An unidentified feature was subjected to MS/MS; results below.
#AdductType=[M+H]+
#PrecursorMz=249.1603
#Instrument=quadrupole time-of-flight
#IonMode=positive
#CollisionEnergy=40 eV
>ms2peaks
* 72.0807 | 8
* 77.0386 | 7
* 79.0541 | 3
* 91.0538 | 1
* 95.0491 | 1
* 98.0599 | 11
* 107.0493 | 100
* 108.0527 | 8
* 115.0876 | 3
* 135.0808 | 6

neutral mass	248.1525
precursor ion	C14H21N2O2+
fragments	135.0808 C9H11O+, 107.0493 C7H7O+, 98.0599 C5H8NO+, 77.0386 C6H5+, 72.0807 C4H10N+
diagnostic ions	107.0493 = hydroxybenzyl, 77.0386 = phenyl
formula	C14H20N2O2
rdbe	6
groups	phenol, urea, benzene ring, pyrrolidine
smiles	CC(Cc1ccc(O)cc1)NC(=O)N1CCCC1
name	N-[1-(4-hydroxyphenyl)propan-2-yl]pyrrolidine-1-carboxamide
